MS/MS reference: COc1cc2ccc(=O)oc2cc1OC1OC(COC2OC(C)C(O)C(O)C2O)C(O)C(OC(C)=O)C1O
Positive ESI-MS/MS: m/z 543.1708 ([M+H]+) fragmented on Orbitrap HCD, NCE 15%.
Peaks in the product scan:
129.0547;0.02 "C6H9O3+"
145.0498;0.02 "C6H9O4+"
193.0499;1.00 "C10H9O4+"
397.1135;0.21 "C18H21O10+"
